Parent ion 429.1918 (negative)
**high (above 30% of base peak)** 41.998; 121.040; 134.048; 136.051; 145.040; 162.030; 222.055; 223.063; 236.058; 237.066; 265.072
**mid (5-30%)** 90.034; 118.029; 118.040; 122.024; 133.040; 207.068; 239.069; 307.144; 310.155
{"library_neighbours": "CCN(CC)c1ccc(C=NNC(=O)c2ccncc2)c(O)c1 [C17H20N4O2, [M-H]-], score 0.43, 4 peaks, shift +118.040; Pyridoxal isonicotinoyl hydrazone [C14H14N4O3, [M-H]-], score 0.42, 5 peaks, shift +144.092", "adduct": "[M-H]-", "neutral_mass": "430.2005", "formula": "C25H26N4O3", "precursor_ion": "C25H25N4O3-", "fragments": "222.055 C14H8NO2-; 162.030 C7H4N3O2-; 145.040 C8H5N2O-", "groups": "amide, lactam, aniline nitrogen, benzene ring, pyridine", "smiles": "CCCCCOc1ccc(C2Nc3ccccc3C(=O)N2NC(=O)c2ccncc2)cc1", "instrument": "Orbitrap ID-X", "collision_energy": "NCE 45"}
